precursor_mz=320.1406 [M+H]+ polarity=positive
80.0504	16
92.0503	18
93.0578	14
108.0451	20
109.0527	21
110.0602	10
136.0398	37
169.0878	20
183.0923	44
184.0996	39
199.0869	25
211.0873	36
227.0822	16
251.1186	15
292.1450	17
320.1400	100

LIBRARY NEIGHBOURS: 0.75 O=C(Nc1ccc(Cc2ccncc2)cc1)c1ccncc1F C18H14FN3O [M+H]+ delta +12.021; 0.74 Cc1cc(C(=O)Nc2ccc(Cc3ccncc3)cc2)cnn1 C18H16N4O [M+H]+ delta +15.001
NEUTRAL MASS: 319.1321
CANDIDATE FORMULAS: C8H22FN5O5S (+2.4 ppm), C19H17N3O2 (+3.9 ppm), C14H23FNO4P (-4.9 ppm), C16H18F5N (-8.2 ppm), C12H14FN9O (+8.7 ppm); 43 CHNOPSFCl formulas within 10 ppm
FORMULA: C19H17N3O2
GROUPS: amide, benzene ring, pyridine
SMILES: Cn1ccc(C(=O)Nc2ccc(Cc3ccncc3)cc2)cc1=O
NAME: 1-methyl-2-oxo-N-{4-[(pyridin-4-yl)methyl]phenyl}-1,2-dihydropyridine-4-carboxamide
INSTRUMENT: Bruker timsTOF Pro 2
COLLISION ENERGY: 40 eV
CCS: 176.2
